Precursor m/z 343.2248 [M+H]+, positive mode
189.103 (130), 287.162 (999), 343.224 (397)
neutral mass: 342.2168
formula: C18H26N6O
fragments: 287.162 C14H19N6O+, 189.103 C11H13N2O+
neutral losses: C4H8 (butene) to 287.162
smiles: CC1CN(c2ccccn2)CC1C(=O)NCc1ncnn1C(C)(C)C
name: (3S,4S)-N-[(1-tert-butyl-1H-1,2,4-triazol-5-yl)methyl]-4-methyl-1-(pyridin-2-yl)pyrrolidine-3-carboxamide
instrument: Bruker timsTOF Pro 2
collision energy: 20 eV
ccs: 182.2
